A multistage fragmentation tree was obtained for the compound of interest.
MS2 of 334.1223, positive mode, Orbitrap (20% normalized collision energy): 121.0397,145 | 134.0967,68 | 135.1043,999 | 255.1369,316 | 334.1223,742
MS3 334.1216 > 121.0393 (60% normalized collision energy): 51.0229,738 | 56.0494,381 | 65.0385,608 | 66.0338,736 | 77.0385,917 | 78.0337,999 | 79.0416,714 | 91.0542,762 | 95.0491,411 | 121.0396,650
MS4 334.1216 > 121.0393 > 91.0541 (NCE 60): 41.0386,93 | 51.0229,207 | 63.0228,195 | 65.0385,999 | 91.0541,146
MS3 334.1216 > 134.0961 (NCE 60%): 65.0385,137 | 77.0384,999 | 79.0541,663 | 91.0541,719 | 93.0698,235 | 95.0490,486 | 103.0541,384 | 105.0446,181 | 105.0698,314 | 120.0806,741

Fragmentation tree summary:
C16H20N3O3S+ -(C10H15NO2S)-> C6H5N2O+
C16H20N3O3S+ -(C7H8N2O3S)-> C9H12N+
1. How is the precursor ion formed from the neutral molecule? [M+H]+
2. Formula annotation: C16H19N3O3S
3. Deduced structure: Cc1ccc(C)c(N(CC(=O)Nc2cccnc2)S(C)(=O)=O)c1
4. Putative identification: 2-[2,5-dimethyl(methylsulfonyl)anilino]-N-(3-pyridinyl)acetamide
